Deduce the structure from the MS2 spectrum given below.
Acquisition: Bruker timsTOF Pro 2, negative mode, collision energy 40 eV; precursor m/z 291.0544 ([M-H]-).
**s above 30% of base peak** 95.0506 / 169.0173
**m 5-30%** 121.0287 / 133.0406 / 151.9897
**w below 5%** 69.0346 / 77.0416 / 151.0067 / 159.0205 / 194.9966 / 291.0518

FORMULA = C14H13ClN2O3
SMILES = CCc1ccc(C(=O)Nc2ccc(C(N)=O)c(Cl)c2)o1
